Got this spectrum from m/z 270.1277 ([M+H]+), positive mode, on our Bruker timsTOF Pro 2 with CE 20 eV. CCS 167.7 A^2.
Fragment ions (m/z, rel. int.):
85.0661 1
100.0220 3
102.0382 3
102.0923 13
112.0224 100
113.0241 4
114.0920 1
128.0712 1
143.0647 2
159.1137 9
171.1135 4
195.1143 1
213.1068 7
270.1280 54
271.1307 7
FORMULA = C12H19N3O2S
SMILES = Cc1ncc(CN(C)C(=O)NCC2CCCO2)s1
